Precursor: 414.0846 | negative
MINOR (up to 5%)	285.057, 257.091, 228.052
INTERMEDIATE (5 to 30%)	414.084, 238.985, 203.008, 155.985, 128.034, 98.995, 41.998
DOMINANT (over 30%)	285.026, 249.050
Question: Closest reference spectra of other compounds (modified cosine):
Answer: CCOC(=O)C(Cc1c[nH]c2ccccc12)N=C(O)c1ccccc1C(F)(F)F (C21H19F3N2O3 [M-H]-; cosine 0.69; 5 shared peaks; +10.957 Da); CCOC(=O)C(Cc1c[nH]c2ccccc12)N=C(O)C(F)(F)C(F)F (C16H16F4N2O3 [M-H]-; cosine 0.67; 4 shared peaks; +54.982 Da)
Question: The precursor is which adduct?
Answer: [M-H]-
Question: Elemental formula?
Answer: C20H18ClN3O5
Question: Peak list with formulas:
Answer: 285.026 C11H10ClN2O5-; 249.050 C11H9N2O5-; 128.034 C5H6NO3-
Question: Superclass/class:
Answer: Benzenoids > Benzene and substituted derivatives > Benzoic acids and derivatives
Question: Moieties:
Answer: ester; amide; nitro; benzene ring; indole; aryl chloride
Question: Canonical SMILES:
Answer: CCOC(=O)C(Cc1c[nH]c2ccccc12)NC(=O)c1ccc([N+](=O)[O-])cc1Cl
Question: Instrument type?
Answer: Orbitrap ID-X
Question: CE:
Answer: NCE 15%
